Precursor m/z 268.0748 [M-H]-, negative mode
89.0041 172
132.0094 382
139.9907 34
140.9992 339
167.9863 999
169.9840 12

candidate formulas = C13H16ClNO3 (+0.8 ppm), C9H17FNO5P (-2.8 ppm), C11H12FN3O4 (+3.3 ppm); 24 CHNOPSFCl formulas within 10 ppm
formula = C13H16ClNO3
fragments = 167.9863 C7H3ClNO2-; 132.0094 C7H2NO2-; 89.0041 C6HO-
groups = amide; alcohol; benzene ring; aryl chloride
smiles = C1CCCC1Oc1ccc(NC(=O)CO)cc1Cl
instrument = Bruker timsTOF Pro 2
collision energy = 60 eV
ccs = 164.7
